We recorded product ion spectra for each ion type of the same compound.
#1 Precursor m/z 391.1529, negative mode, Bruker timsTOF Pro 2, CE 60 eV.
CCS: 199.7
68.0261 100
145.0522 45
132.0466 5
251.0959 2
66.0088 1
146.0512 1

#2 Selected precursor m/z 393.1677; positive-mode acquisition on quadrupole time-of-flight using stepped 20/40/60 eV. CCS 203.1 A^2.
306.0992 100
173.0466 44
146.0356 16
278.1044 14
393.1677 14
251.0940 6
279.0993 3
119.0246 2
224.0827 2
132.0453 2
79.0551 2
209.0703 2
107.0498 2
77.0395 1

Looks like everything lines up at 392.1602 from 391.1529 as [M-H]-, 392.1604 from 393.1677 as [M+H]+ neutral.
FORMULA	C20H20N6O3
FRAGMENTS	from the [M+H]+ precursor, 306.0992 C16H12N5O2+; 279.0993 C14H11N6O+; 278.1044 C15H12N5O+; 173.0466 C8H5N4O+
SMILES	c1nc(-n2cncn2)ccc1C(=O)Nc1ccc(C)c(C(=O)N2CCOCC2)c1
NAME	N-[4-methyl-3-(morpholine-4-carbonyl)phenyl]-6-(1H-1,2,4-triazol-1-yl)pyridine-3-carboxamide
